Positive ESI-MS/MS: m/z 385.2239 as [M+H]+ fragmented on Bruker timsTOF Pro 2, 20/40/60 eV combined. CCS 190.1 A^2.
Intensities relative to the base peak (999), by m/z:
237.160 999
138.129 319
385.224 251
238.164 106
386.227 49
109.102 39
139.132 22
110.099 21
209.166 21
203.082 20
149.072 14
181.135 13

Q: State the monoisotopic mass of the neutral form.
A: 384.2161
Q: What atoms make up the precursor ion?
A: C21H29N4O3+
Q: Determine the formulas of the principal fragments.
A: 138.129 C9H16N+; 109.102 C8H13+
Q: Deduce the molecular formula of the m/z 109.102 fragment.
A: C8H13+
Q: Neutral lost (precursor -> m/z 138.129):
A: C12H13N3O3
Q: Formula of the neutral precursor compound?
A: C21H28N4O3
Q: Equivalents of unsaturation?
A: 10
Q: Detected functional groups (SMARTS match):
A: amide, methoxy, secondary amine, benzene ring, piperidine
Q: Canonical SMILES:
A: COc1ccc(-c2noc(CCC(=O)N3CCC4(CCNCC4)CC3)n2)cc1
Q: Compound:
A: 1-{3,9-diazaspiro[5.5]undecan-3-yl}-3-[3-(4-methoxyphenyl)-1,2,4-oxadiazol-5-yl]propan-1-one
